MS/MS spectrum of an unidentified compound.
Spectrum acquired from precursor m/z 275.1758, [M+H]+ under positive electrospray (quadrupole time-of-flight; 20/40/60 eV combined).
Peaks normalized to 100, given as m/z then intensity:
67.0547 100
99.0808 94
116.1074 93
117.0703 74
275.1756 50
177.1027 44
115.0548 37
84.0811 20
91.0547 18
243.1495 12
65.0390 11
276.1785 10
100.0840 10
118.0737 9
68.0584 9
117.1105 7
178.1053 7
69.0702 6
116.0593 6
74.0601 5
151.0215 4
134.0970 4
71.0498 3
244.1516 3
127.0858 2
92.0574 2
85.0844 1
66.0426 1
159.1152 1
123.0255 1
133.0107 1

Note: [M+H]+ assumed; M = 275.1758 - 1.0073 = 274.1685 Da.
Accurate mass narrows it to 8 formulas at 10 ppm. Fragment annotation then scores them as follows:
C16H22N2O2 +1.4 ppm, 90%
C13H23FN2O3 -2.7 ppm, 61%
C14H27O3P -4.6 ppm, 36%
C15H27ClO2 -5.2 ppm, 34%
C9H19FN8O +7.1 ppm, 71%
C16H22N2O2 is favoured by the fragmentation data (+1.4 ppm; RDBE 7).
Reading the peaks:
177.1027 C10H13N2O+, loss of C6H10O
117.0703 C9H9+, loss of C7H14N2O2
116.1074 C6H14NO+, loss of C10H9NO
115.0548 C9H7+, loss of C7H16N2O2
99.0808 C6H11O+, loss of C10H12N2O
84.0811 C5H10N+, loss of C11H13NO2
67.0547 C5H7+, loss of C11H16N2O2
Structural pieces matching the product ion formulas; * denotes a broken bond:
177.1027 *NC(=O)NC1Cc2ccccc2C1
117.0703 *C1Cc2ccccc2C1
116.1074 *NC(COC)C1CC1
115.0548 *C1Cc2ccccc2C1
Match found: C16H22N2O2 / COCC(NC(=O)NC1Cc2ccccc2C1)C1CC1
